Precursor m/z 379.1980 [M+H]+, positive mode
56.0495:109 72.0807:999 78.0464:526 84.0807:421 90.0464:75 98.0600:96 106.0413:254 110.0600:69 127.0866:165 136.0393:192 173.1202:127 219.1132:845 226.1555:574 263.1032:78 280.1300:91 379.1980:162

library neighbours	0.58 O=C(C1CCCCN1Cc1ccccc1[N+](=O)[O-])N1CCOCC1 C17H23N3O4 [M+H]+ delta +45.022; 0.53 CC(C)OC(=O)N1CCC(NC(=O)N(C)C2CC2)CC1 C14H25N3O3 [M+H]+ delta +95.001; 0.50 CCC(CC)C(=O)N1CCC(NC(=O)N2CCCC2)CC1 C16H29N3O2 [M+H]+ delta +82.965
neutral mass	378.1903
formula	C18H26N4O5
class	Amino acids, peptides, and analogues
smiles	[N+](=O)([O-])c1ccc(COC(=O)NCCCCC(N)C(=O)N2CCCC2)cc1
instrument	Orbitrap ID-X, MSn scans merged into one pseudo-MS2
collision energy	stepped or merged NCE 20/30/40/60
